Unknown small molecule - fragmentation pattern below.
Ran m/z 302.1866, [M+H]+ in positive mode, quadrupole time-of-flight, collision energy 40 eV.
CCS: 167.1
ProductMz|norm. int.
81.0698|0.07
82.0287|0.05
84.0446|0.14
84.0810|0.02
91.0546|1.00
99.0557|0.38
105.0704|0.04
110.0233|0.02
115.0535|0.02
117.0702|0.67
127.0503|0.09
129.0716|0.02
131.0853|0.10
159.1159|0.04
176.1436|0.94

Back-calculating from [M+H]+, 302.1866 - 1.0073 yields a neutral mass of 301.1793 Da.
With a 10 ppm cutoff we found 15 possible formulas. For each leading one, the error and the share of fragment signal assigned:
C17H23N3O2 +1.0 ppm, 99%
C10H20FN9O +6.1 ppm, 99%
C15H22F3N3 +9.1 ppm, 80%
C13H19N9 +9.9 ppm, 82%
Tie-break: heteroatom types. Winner C17H23N3O2 (+1.0 ppm, RDBE 8); runner-up C10H20FN9O needs more element kinds.
Main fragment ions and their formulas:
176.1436 C12H18N+, loss of C5H6N2O2
117.0702 C9H9+, loss of C8H15N3O2
99.0557 C4H7N2O+, loss of C13H17NO
91.0546 C7H7+, loss of C10H17N3O2; benzyl/tropylium
84.0446 C4H6NO+, loss of C13H18N2O
Identified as NC(=O)NC1(C(=O)N2CCCC2CCc2ccccc2)CC1 (molecular formula C17H23N3O2).
